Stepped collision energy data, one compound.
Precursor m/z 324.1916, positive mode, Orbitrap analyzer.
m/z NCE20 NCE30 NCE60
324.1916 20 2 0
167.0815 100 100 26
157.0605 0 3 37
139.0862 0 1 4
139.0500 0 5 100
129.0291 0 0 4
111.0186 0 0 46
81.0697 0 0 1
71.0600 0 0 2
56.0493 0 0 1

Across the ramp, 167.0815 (C8H11N2O2+) is the base peak at the low end and 139.0500 (C6H7N2O2+) at the high end.
- which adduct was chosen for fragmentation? [M+H]+
- Which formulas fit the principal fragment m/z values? 167.0815 C8H11N2O2+; 139.0500 C6H7N2O2+
- Elemental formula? C16H25N3O4
- Give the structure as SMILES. CCOC(=O)C1CCN(C(=O)c2cn(CC)nc2OCC)CC1
